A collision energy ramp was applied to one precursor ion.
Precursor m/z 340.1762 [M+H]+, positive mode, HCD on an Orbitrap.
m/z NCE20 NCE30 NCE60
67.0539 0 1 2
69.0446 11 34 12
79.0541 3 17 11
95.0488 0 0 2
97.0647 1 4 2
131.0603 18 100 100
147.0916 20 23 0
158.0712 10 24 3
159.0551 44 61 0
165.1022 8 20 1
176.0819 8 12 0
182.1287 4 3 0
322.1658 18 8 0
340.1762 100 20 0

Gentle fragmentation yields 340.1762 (C18H22N5O2+) as the main ion, while stronger fragmentation makes 131.0603 (C8H7N2+) the main ion.
1. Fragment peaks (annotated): 322.1658 C18H20N5O+, 176.0819 C9H10N3O+, 165.1022 C9H13N2O+, 159.0551 C9H7N2O+, 158.0712 C9H8N3+, 147.0916 C9H11N2+, 131.0603 C8H7N2+, 79.0541 C6H7+
2. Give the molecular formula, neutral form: C18H21N5O2
3. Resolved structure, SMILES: O=C(Cc1c[nH]c2cccnc12)NC1CC(Cn2cccn2)CC1O
